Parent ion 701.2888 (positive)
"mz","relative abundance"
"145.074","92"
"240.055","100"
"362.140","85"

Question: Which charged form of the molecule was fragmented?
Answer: [2M+Na]+
Question: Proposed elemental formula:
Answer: C18H18FN5O
Question: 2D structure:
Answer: O=C(NCCc1ccccn1)Nc1ccnn1Cc1ccccc1F
Question: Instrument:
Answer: Bruker timsTOF Pro 2
Question: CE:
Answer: 40 eV
Question: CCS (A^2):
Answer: 257.7
